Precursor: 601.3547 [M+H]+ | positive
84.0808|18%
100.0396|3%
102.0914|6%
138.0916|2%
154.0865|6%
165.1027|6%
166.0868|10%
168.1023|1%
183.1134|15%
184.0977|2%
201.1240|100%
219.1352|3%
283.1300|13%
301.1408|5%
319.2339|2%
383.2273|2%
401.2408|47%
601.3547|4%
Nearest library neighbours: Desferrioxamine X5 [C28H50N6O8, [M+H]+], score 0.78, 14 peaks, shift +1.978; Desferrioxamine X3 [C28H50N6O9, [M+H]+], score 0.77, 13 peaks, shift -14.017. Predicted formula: C27H48N6O9. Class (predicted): Phenylpropanoids and polyketides / Macrolactams. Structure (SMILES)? C1CCCCN(O)C(=O)CCC(=O)NCCCCCN(O)C(=O)CCC(=O)NCCCCCN(O)C(=O)CCC(=O)N1. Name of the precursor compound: Nocardamine. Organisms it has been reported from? Streptomyces coelicolor, Streptomyces albidoflavus and others. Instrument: Orbitrap ID-X. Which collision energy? 30% (normalized).
